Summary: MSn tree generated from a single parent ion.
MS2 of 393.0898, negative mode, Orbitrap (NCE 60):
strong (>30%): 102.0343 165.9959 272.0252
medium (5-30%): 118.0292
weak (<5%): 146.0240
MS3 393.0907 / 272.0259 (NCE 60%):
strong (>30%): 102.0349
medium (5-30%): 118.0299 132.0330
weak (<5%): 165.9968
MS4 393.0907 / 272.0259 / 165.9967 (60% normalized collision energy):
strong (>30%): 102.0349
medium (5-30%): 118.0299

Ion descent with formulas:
C21H17N2O4S-, minus C8H9O gives C13H8N2O3S-, minus C6H4NO gives C7H4NO2S-
{"adduct": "[M-H]-", "formula": "C21H18N2O4S", "smiles": "COc1ccc(CN(C2=NS(=O)(=O)c3ccccc32)c2ccc(O)cc2)cc1"}
